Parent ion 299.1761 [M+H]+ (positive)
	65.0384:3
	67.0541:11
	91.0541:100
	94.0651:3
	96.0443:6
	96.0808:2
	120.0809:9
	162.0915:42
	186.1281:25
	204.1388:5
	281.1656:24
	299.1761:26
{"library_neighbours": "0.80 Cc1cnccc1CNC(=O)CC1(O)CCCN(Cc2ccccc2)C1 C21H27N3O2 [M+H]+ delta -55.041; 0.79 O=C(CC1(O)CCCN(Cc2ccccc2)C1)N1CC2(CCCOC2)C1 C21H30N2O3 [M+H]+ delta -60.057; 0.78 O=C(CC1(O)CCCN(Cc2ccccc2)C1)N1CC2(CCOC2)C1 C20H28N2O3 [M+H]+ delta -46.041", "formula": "C18H22N2O2", "fragments": "281.1656 C18H21N2O+, 204.1388 C13H18NO+, 186.1281 C13H16N+, 162.0915 C10H12NO+, 120.0809 C8H10N+, 96.0443 C5H6NO+, 91.0541 C7H7+, 67.0541 C5H7+", "diagnostic_ions": "91.0541 = benzyl/tropylium", "groups": "alcohol; tertiary amine; benzene ring; pyridine; piperidine", "smiles": "c1cccc(=O)n1CC1(O)CCN(Cc2ccccc2)CC1", "instrument": "Orbitrap ID-X", "collision_energy": "stepped or merged NCE 20/30/60"}
